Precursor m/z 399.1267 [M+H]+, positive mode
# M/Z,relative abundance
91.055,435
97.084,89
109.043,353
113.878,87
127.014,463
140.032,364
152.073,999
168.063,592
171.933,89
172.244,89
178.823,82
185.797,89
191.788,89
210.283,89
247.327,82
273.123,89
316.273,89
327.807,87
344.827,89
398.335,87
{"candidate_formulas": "C20H16F2N4O3 (+0.9 ppm), C15H25ClFN2O5P (+5.2 ppm), C11H24F2N2O9S (+5.9 ppm), C18H16ClFN8 (+6.0 ppm); 177 CHNOPSFCl formulas within 10 ppm", "formula": "C20H16F2N4O3", "fragments": "168.063 C9H8F2N+; 140.032 C7H4F2N+; 109.043 C7H6F+", "rdbe": "14", "name": "N-[1-(2,6-difluorophenyl)-5-oxopyrrolidin-3-yl]-3-(5-methyl-1,3,4-oxadiazol-2-yl)benzamide", "smiles": "Cc1nnc(-c2cccc(C(=O)NC3CC(=O)N(c4c(F)cccc4F)C3)c2)o1", "instrument": "Bruker timsTOF Pro 2", "collision_energy": "60 eV", "ccs": "194.0"}
